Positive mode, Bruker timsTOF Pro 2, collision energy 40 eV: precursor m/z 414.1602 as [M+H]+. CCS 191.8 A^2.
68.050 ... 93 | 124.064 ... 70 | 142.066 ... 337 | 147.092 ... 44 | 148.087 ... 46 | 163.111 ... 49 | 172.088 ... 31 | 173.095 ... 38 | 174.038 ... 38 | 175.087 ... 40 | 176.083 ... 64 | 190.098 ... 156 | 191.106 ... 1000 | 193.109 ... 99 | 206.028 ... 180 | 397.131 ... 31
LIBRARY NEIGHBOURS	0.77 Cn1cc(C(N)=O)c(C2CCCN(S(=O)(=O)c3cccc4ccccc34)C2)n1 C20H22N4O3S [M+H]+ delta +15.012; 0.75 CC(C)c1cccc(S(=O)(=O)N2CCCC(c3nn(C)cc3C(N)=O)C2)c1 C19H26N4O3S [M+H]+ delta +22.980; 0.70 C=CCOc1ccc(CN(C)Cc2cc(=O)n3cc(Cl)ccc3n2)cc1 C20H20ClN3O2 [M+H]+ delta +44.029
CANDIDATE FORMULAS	C14H22F3N5O6 (+1.7 ppm), C20H23N5O3S (+1.8 ppm), C18H20FN9S (-4.2 ppm), C18H33Cl2NO3S (-7.0 ppm); 137 CHNOPSFCl formulas within 10 ppm
FORMULA	C20H23N5O3S
FRAGMENTS	206.028 C10H8NO2S+; 193.109 C9H13N4O+; 190.098 C10H12N3O+; 142.066 C10H8N+; 68.050 C4H6N+
SMILES	Cc1cnc2c(S(=O)(=O)N3CCCC(c4nn(C)cc4C(N)=O)C3)cccc2c1
